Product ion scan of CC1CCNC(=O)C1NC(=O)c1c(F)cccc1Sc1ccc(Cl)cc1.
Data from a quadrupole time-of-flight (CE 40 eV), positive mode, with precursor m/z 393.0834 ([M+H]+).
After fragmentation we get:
>30% | 264.9893 [C13H7ClFOS+]
5-30% | 112.0763 [C6H10NO+], 216.9883, 230.0205, 244.9832, 264.0051 [C13H8ClFNS+]
